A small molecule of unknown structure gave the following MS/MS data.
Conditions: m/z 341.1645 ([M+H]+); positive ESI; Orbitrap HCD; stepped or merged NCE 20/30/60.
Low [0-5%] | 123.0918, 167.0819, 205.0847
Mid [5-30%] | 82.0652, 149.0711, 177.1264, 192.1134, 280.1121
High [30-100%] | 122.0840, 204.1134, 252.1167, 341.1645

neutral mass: 340.1569
precursor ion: C15H25N4O3S+
formula: C15H24N4O3S
rdbe: 6
groups: amide, thioether, imidazole
smiles: CON(C)C(=O)C(CCSC)NC(=O)c1cnc2n1CCCC2
